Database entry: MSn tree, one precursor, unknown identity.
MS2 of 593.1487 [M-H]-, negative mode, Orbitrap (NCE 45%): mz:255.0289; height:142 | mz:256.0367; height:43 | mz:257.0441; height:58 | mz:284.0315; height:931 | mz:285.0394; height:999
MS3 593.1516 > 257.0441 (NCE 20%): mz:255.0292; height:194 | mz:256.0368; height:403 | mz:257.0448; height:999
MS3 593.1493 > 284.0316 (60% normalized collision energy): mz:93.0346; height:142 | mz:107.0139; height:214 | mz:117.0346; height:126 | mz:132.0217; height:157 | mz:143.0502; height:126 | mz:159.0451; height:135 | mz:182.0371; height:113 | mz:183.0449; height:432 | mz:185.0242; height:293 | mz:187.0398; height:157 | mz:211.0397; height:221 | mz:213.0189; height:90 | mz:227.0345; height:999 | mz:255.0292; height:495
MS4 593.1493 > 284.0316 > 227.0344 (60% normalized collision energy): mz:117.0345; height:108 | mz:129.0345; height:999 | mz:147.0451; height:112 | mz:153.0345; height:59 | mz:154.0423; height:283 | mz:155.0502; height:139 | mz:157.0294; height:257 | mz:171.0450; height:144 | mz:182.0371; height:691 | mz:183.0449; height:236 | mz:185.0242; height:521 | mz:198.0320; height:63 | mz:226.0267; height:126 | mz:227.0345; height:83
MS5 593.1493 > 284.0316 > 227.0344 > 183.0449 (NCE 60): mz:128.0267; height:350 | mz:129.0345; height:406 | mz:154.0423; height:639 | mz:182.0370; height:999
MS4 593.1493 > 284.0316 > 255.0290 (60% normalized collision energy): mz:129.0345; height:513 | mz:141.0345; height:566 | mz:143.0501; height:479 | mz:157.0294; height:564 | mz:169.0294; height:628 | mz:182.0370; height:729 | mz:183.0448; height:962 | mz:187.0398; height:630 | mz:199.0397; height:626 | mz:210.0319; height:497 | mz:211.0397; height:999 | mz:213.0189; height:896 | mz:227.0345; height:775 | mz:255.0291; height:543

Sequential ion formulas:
C27H29O15- -(C13H20O10)-> C14H9O5-
C27H29O15- -(C12H21O9)-> C15H8O6- -(CHO)-> C14H7O5-
Best-fit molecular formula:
C27H30O15
NPClassifier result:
Shikimates and Phenylpropanoids > Flavonoids > Flavonols
Can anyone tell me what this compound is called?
Nicotiflorin
Annotated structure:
CC1OC(OCC2OC(Oc3c(-c4ccc(O)cc4)oc4cc(O)cc(O)c4c3=O)C(O)C(O)C2O)C(O)C(O)C1O
Literature-reported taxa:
Ginkgo biloba, Camellia sinensis, Prunus avium and others
